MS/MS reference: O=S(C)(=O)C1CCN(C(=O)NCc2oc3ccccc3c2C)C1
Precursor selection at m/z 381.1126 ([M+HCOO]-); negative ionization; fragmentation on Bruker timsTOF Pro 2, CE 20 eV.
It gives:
|MZ|RA|
|---|---|
|335.1084|999|
|78.9862|352|
|203.0825|115|
|160.0758|66|
|186.0549|26|
